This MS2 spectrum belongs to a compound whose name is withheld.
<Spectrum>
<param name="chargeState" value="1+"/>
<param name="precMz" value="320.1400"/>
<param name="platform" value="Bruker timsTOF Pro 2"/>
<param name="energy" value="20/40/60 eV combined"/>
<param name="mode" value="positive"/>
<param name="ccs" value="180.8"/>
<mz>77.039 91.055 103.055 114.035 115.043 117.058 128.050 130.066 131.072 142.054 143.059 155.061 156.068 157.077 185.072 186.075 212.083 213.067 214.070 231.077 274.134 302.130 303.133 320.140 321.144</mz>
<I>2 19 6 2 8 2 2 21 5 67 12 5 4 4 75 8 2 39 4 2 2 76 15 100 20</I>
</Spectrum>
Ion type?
[M+H]+
What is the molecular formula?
C19H17N3O2
Inferred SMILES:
c1cc(=O)c(C(=O)Nc2cccc(C)c2)nn1-c1ccc(C)cc1
Compound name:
N-(3-methylphenyl)-1-(4-methylphenyl)-4-oxo-1,4-dihydropyridazine-3-carboxamide
